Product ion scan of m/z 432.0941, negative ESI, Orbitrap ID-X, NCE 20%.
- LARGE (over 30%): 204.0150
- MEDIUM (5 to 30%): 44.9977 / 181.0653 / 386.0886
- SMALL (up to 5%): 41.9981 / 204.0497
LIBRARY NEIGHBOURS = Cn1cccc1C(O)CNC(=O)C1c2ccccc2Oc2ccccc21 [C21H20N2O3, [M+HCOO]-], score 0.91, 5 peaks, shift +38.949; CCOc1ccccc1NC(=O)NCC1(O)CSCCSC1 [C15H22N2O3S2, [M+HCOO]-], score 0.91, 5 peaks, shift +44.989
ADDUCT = [M+HCOO]-
FORMULA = C20H21NO3S2
FRAGMENTS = 386.0886 C20H20NO3S2-; 204.0150 C7H10NO2S2-; 181.0653 C13H9O-
DIAGNOSTIC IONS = 41.9981 = cyanate
SMILES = O=C(NCC1(O)CSCCSC1)C1c2ccccc2Oc2ccccc21
NAME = N-[(6-hydroxy-1,4-dithiepan-6-yl)methyl]-9H-xanthene-9-carboxamide
